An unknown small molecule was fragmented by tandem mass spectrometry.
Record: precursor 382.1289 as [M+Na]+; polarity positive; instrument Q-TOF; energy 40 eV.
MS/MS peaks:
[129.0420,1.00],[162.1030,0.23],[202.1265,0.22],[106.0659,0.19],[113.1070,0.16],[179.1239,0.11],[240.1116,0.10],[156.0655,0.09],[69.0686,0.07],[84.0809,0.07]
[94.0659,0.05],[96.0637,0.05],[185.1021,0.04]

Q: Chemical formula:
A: C19H22ClN3O2
Q: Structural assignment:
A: Cc1ccc(Cl)c(OC(C)C(=O)N2CCN(c3ccccn3)CC2)c1
